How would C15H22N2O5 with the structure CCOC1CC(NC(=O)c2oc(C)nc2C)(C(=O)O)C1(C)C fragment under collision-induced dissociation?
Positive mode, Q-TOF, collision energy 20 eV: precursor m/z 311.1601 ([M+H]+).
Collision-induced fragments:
124.040[23.4] C6H6NO2+
154.087[9.3] C8H12NO2+
211.072[20.5] C9H11N2O4+
219.113[8.6] C12H15N2O2+
224.129[7.7]
247.108[18.9] C13H15N2O3+
265.155[83.9] C14H21N2O3+
311.161[100.0] C15H23N2O5+
Collision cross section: 171.4
